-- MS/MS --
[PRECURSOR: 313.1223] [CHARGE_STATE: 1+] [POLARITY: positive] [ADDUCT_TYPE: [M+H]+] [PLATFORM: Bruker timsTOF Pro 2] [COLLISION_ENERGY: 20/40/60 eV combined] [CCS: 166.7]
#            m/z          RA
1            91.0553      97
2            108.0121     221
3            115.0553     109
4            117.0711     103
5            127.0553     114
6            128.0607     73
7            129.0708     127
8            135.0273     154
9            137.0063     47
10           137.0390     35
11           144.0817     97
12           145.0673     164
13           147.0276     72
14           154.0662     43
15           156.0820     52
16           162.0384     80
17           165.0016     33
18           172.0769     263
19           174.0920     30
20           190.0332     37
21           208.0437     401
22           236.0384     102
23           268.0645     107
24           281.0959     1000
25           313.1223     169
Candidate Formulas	C14H20N2O4S (+2.1 ppm), C17H19F3S (-3.0 ppm), C13H25ClO4S (-3.8 ppm), C14H17FN2O5 (+9.2 ppm), C9H18F2N6O2S (-9.5 ppm); 50 CHNOPSFCl formulas within 10 ppm
Formula	C14H20N2O4S
Fragments	281.0959 C13H17N2O3S+, 208.0437 C10H10NO2S+, 172.0769 C11H10NO+
Smiles	COC(=O)C1CN(S(=O)(=O)N(C)C)CC1c1ccccc1
Name	methyl (3S,4R)-1-(dimethylsulfamoyl)-4-phenylpyrrolidine-3-carboxylate
